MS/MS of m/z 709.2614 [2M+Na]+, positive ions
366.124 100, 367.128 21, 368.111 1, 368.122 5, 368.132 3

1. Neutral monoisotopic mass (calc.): 343.1354
2. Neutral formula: C18H21N3O2S
3. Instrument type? Bruker timsTOF Pro 2
4. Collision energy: stepped 20/40/60 eV
5. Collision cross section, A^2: 254.5
